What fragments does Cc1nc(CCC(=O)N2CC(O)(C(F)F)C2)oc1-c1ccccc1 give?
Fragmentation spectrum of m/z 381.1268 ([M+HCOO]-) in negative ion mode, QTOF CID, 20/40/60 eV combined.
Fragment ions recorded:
mz_array = [93.0153,102.0354,158.0605,223.0893,230.0841,277.0980,295.1087,317.1106,335.1212];
intensity_array = [0.17,0.20,0.12,0.05,0.04,0.04,0.34,0.08,1.00];
CCS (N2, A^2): 188.3
